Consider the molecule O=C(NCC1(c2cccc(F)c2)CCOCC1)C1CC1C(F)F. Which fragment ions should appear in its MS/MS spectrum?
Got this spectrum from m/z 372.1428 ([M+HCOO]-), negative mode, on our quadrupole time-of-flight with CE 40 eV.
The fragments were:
LARGE (> 30 %) | 179.088 [C11H12FO-]
MEDIUM (5–30 %) | 107.037, 326.133
SMALL (≤ 5 %) | 149.077 [C10H10F-], 286.126, 177.070
CCS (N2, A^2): 181.3
